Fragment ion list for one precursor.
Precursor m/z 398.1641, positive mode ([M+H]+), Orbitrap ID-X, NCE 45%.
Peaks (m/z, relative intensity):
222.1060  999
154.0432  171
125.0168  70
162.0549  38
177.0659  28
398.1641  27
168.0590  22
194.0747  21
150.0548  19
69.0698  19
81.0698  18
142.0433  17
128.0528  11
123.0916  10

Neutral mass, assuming [M+H]+: 398.1641 - 1.0073 = 397.1568 Da.
Accurate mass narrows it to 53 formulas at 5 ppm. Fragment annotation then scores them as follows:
C20H23N5O2S -1.1 ppm, 100%
C15H24ClN9S +1.1 ppm, 100%
C11H25FN9O2PS -1.3 ppm, 100%
C12H25ClFN9OS -1.8 ppm, 100%
C17H24FN5O3S -3.9 ppm, 100%
Coverage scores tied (C20H23N5O2S, C15H24ClN9S); formula set to C20H23N5O2S (-1.1 ppm, RDBE 12).
Which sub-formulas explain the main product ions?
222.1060 C11H16N3S+, loss of C9H8N2O2
154.0432 C6H8N3S+, loss of C14H16N2O2
125.0168 C5H5N2S+, loss of C15H19N3O2
Possible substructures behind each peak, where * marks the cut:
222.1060 *CC1CCN(c2nnc(C3CC3)s2)CC1
125.0168 *c1nnc(C2CC2)s1
The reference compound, COc1ccc2c(=O)n(CC3CCN(c4nnc(C5CC5)s4)CC3)cnc2c1, has the formula C20H23N5O2S.
